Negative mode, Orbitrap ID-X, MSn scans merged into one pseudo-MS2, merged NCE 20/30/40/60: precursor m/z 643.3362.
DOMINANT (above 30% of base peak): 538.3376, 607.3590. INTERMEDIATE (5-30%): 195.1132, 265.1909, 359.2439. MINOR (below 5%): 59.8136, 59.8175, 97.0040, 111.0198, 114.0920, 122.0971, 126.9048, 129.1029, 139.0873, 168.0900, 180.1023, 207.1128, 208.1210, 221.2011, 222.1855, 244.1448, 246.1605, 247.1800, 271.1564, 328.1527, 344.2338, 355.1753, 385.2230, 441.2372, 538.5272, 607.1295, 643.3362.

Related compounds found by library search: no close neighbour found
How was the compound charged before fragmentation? [M+Cl]-
Candidate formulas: C36H53ClN4S (-1.9 ppm), C31H50F2N6O2S (-2.6 ppm), C33H48N6O5 (-3.0 ppm); 147 CHNOPSFCl formulas within 5 ppm
Which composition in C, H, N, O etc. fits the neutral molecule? C33H48N6O5
Structural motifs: amide; primary amine; benzene ring; piperidine
Any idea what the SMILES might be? CCC(C)C(NC(=O)C(CC1CCCCC1)NC(=O)c1ccno1)C(=O)NCc1cccc(C(=O)N2CCC(CN)CC2)c1
